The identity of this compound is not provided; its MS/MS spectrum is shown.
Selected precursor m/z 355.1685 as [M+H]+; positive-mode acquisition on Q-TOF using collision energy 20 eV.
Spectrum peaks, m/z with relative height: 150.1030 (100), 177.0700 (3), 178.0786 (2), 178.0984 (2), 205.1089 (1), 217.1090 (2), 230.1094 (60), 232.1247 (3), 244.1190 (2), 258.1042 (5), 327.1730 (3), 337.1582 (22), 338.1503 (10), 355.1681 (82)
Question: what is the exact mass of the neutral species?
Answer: 354.1604
Question: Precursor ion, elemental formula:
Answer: C18H20FN6O+
Question: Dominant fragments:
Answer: 337.1582 C18H18FN6+; 258.1042 C14H13FN3O+; 230.1094 C13H13FN3+; 150.1030 C8H12N3+
Question: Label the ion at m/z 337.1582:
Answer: C18H18FN6+
Question: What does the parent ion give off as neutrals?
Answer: H2O (water) to 337.1582
Question: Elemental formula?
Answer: C18H19FN6O
Question: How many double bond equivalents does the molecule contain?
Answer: 12
Question: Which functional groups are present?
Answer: lactam, aniline nitrogen, benzene ring, pyrazole, aryl fluoride
Question: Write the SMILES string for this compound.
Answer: Cn1cc(N2CCCC(Nc3cnn(-c4ccccc4F)c3)C2=O)cn1
Question: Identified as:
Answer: 3-{[1-(2-fluorophenyl)-1H-pyrazol-4-yl]amino}-1-(1-methyl-1H-pyrazol-4-yl)piperidin-2-one
